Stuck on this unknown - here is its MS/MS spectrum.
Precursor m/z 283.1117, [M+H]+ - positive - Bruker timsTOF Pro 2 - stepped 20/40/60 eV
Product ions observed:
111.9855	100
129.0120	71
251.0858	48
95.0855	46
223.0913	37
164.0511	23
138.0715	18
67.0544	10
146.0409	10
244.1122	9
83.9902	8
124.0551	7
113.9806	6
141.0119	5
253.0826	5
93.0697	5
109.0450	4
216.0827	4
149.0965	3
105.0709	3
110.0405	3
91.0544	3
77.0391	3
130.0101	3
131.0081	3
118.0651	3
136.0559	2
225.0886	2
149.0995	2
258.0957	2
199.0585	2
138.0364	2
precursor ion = C13H19N2O3S+
neutral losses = CH4O (methanol) to 251.0858
formula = C13H18N2O3S
groups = ester, amide, methoxy, thiazole
smiles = c1(C(=O)NCC2(C(=O)OC)CCCCC2)cscn1
